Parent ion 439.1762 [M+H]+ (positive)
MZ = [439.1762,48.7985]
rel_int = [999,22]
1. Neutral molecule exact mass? 438.1692
2. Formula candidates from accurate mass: C26H22N4O3 (-0.6 ppm), C17H24FN8O3P (-0.9 ppm), C16H28F2N6O2S2 (+1.4 ppm), C13H21F3N10O4 (-2.3 ppm), C20H27ClN4O5 (+4.4 ppm); 103 CHNOPSFCl formulas within 5 ppm
3. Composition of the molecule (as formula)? C26H22N4O3
4. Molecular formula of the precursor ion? C26H23N4O3+
5. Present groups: carboxylic acid, benzene ring, pyridine
6. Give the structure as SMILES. Cc1noc(C)c1-c1cnc2c(-c3ccc(C(=O)O)cc3)cn(C(C)c3ccccn3)c2c1
7. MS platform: Orbitrap ID-X
8. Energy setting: NCE 20
